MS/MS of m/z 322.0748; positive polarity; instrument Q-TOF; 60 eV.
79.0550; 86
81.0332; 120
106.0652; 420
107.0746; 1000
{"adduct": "[M+H]+", "formula": "C15H15NO5S", "rdbe": "9", "smiles": "Cc1cccc(NS(=O)(=O)c2ccc(OCC(=O)O)cc2)c1", "name": "2-{4-[(3-methylphenyl)sulfamoyl]phenoxy}acetic acid"}
